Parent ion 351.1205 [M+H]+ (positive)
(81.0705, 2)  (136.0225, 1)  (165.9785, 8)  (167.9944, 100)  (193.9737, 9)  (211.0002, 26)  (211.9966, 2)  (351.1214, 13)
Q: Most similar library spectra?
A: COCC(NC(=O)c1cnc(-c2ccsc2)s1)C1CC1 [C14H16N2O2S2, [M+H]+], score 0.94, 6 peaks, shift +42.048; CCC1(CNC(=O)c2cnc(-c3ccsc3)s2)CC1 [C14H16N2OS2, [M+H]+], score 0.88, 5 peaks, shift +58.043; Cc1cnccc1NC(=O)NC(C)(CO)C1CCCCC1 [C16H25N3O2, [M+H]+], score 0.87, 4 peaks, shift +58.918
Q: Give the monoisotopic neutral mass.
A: 350.1123
Q: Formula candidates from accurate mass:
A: C15H23ClO7 (0.0 ppm), C11H19ClF4N4O2 (-0.1 ppm), C17H22N2O2S2 (+2.7 ppm), C9H24ClN4O6P (+2.9 ppm), C12H14F4N6O2 (+5.1 ppm); 101 CHNOPSFCl formulas within 10 ppm
Q: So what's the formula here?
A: C17H22N2O2S2
Q: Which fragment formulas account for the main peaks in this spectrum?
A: 211.0002 C8H7N2OS2+, 193.9737 C8H4NOS2+, 167.9944 C7H6NS2+
Q: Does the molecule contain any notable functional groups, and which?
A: amide; alcohol; thiophene; thiazole
Q: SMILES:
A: O=C(NC(CCO)C1CCCCC1)c1cnc(-c2ccsc2)s1
Q: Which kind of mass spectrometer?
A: Bruker timsTOF Pro 2
Q: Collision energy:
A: 40 eV
Q: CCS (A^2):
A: 191.5
